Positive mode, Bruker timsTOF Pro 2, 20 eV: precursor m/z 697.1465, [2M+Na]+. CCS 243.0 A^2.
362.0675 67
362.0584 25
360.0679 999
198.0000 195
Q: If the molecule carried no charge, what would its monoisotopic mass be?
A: 337.0784
Q: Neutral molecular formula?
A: C16H16FNO4S
